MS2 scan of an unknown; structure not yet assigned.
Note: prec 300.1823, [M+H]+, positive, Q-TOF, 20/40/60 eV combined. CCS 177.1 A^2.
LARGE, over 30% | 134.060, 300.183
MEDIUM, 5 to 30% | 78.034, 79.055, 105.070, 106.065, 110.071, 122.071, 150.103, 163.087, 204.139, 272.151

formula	C16H21N5O
smiles	CCc1cnccc1C(=O)NCc1nnc(C2CCC2)n1C
